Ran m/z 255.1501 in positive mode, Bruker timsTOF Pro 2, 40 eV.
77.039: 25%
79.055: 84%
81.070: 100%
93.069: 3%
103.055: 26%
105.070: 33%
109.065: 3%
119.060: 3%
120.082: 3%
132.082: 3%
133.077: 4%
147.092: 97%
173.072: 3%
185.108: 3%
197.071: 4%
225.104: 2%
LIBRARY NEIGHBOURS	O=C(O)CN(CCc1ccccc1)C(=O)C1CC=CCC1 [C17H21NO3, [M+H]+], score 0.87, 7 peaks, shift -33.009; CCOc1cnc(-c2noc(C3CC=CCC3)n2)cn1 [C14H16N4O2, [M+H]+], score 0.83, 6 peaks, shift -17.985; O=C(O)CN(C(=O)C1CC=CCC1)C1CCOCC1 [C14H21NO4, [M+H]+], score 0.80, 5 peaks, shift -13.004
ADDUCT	[M+H-H2O]+
FORMULA	C16H20N2O2
PRECURSOR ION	C16H19N2O+
DIAGNOSTIC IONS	77.039 = phenyl
SMILES	CCc1ccc(-c2noc(CC3(O)CCCC3)n2)cc1
